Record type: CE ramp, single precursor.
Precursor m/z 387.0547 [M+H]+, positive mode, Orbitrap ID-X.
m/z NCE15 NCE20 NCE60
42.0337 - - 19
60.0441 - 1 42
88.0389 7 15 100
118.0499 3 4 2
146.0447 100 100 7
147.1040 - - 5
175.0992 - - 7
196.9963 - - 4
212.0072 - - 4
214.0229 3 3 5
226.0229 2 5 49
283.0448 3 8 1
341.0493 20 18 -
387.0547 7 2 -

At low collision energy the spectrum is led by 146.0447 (C5H8NO4+); at high energy, 88.0389 (C3H6NO2+) takes over.
FRAGMENTS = 341.0493 C14H18BrN2O3+, 226.0229 C10H13BrN+, 146.0447 C5H8NO4+, 88.0389 C3H6NO2+, 60.0441 C2H6NO+, 42.0337 C2H4N+
FORMULA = C15H19BrN2O5
CLASS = Carboxylic acids and derivatives / Amino acids, peptides, and analogues
SMILES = Cc1cc(C)c(Br)c(C)c1NC(=O)CN(CC(=O)O)CC(=O)O
NAME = Mebrofenin
